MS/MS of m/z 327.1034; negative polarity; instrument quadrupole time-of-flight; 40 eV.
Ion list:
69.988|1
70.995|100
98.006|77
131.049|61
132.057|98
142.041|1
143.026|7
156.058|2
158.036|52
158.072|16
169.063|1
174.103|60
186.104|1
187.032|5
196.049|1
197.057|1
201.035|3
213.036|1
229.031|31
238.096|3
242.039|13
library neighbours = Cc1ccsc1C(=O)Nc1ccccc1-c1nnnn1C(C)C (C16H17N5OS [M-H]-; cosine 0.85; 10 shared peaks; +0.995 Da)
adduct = [M-H]-
neutral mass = 328.1106
candidate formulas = C15H16N6OS (+0.1 ppm), C16H22Cl2N2O (-0.7 ppm), C13H26FO2PS2 (+3.3 ppm); 65 CHNOPSFCl formulas within 10 ppm
formula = C15H16N6OS
fragments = 187.032 C10H7N2S-; 158.072 C9H8N3-; 98.006 C4H4NS-
groups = amide, benzene ring, thiazole
smiles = Cc1ncsc1C(=O)Nc1ccccc1-c1nnnn1C(C)C
